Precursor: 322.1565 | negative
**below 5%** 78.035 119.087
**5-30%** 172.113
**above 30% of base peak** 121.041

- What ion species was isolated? [M-H]-
- Proposed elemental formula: C19H21N3O2
- formula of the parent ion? C19H20N3O2-
- Top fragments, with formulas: 172.113 C12H14N-; 121.041 C6H5N2O-; 78.035 C5H4N-
- For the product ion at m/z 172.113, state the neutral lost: C7H6N2O2
- Molecular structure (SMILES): CC(C)c1ccc2c(c1)C(NC(=O)c1ccc(C(N)=O)nc1)CC2
- Instrument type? Bruker timsTOF Pro 2
- CE: 40 eV
- Collision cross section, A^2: 187.6
